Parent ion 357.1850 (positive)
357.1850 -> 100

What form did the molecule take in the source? [M+H]+
Formula: C18H24N6S
2D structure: CSc1nc(C)c(C)c(N2CCN(c3ccnc(C4CC4)n3)CC2)n1
Assigned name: 4-[4-(2-cyclopropylpyrimidin-4-yl)piperazin-1-yl]-5,6-dimethyl-2-(methylsulfanyl)pyrimidine
Which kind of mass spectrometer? Orbitrap ID-X
Which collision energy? NCE 20%
